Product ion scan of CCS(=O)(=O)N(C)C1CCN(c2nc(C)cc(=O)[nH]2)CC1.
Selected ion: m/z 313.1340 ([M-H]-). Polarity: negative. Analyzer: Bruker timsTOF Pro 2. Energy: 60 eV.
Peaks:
<msms>
<ion mz="189.089" intensity="2"/>
<ion mz="174.068" intensity="2" ion="C9H8N3O-"/>
<ion mz="152.082" intensity="11" ion="C7H10N3O-"/>
<ion mz="150.067" intensity="6" ion="C7H8N3O-"/>
<ion mz="148.052" intensity="3" ion="C7H6N3O-"/>
<ion mz="138.067" intensity="5" ion="C6H8N3O-"/>
<ion mz="136.051" intensity="22" ion="C6H6N3O-"/>
<ion mz="134.036" intensity="12" ion="C6H4N3O-"/>
<ion mz="124.051" intensity="10" ion="C5H6N3O-"/>
<ion mz="122.027" intensity="12" ion="C3H8NO2S-"/>
<ion mz="109.041" intensity="7" ion="C5H5N2O-"/>
<ion mz="108.056" intensity="3" ion="C5H6N3-"/>
<ion mz="107.062" intensity="18"/>
<ion mz="107.025" intensity="3" ion="C5H3N2O-"/>
<ion mz="93.997" intensity="100" ion="CH4NO2S-"/>
<ion mz="92.989" intensity="23" ion="CH3NO2S-"/>
<ion mz="64.971" intensity="13" ion="HO2S-"/>
<ion mz="63.963" intensity="7" ion="O2S-"/>
</msms>
CCS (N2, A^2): 180.3
